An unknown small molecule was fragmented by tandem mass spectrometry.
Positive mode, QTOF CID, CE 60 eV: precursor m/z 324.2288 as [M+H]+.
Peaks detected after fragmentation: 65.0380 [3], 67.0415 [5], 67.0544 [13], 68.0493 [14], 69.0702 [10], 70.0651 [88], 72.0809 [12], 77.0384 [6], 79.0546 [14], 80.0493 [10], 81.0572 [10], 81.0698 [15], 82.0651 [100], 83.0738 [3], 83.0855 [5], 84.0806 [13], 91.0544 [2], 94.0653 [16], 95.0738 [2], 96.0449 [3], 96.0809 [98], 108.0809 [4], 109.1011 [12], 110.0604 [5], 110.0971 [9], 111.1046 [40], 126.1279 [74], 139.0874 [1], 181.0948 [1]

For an [M+H]+ ion, the uncharged species has mass 324.2288 - 1.0073 = 323.2215 Da.
A 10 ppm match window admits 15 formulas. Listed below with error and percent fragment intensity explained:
C10H29N9OS -0.2 ppm, 89%
C17H29N3O3 +2.0 ppm, 100%
C15H26FN7 -5.7 ppm, 98%
C17H29F4N -6.5 ppm, 89%
Checked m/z 139.0874 again - fits C7H11N2O+ under C17H29N3O3, nothing fits under C15H26FN7.
Looks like C17H29N3O3 is the answer: fragments fit, +2.0 ppm, RDBE 5.
Fragment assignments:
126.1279 C8H16N+, loss of C9H14N2O3
111.1046 C7H13N+, loss of C10H17N2O3
96.0809 C6H10N+, loss of C11H20N2O3
94.0653 C6H8N+, loss of C11H22N2O3
82.0651 C5H8N+, loss of C12H22N2O3
81.0698 C6H9+, loss of C11H21N3O3
70.0651 C4H8N+, loss of C13H22N2O3
Identification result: N-[3-(3,5-dimethyl-1,2-oxazol-4-yl)propyl]-2,2,6,6-tetramethylmorpholine-4-carboxamide (C17H29N3O3) with SMILES Cc1noc(C)c1CCCNC(=O)N1CC(C)(C)OC(C)(C)C1.
